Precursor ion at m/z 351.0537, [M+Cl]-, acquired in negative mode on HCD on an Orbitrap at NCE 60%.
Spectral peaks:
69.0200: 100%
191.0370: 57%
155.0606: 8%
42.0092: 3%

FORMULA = C14H13ClN6O
SMILES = O=C(CCn1cnnn1)Nc1cc(-n2cccc2)ccc1Cl
